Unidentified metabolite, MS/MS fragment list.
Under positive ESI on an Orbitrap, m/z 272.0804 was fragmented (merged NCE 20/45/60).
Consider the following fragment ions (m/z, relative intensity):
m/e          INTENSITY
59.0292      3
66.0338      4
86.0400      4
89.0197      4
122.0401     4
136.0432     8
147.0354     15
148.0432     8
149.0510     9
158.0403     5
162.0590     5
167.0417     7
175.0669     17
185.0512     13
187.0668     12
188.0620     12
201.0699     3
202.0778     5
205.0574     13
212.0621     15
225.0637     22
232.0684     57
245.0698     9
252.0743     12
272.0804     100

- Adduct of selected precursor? [M+H]+
- Determine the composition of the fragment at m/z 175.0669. C10H8FN2+
- Loss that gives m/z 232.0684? F2H2
- Suggest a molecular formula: C12H9F4N3
- What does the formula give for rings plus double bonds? 8
- Report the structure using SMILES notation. Fc1ccc2ncnc(NC3CC3C(F)(F)F)c2c1
